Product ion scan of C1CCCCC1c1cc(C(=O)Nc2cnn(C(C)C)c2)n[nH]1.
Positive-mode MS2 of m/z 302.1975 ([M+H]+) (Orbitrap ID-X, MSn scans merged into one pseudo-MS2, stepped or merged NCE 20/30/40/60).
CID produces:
> 30 %:
55.0542 [C4H7+] 177.1023 [C10H13N2O+] 195.1127 260.1505 [C13H18N5O+]
5–30 %:
67.0290 [C3H3N2+] 67.0541 [C5H7+]
